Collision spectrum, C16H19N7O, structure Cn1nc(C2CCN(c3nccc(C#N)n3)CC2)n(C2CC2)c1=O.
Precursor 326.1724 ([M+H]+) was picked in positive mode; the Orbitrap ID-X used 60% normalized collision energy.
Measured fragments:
mz=159.0663; rel=100; ion=C8H7N4+ / mz=185.0820; rel=70; ion=C10H9N4+ / mz=133.0507; rel=62; ion=C6H5N4+ / mz=122.0347; rel=36; ion=C5H4N3O+ / mz=131.0350; rel=36; ion=C6H3N4+ / mz=138.0660; rel=26; ion=C6H8N3O+ / mz=149.0455; rel=25 / mz=152.0817; rel=14; ion=C7H10N3O+ / mz=65.0384; rel=11; ion=C5H5+ / mz=126.0661; rel=11; ion=C5H8N3O+ / mz=121.0506; rel=10; ion=C5H5N4+ / mz=41.0386; rel=8; ion=C3H5+ / mz=112.0504; rel=7; ion=C4H6N3O+ / mz=187.0979; rel=6; ion=C10H11N4+ / mz=95.0601; rel=5 / mz=166.0974; rel=5; ion=C8H12N3O+.
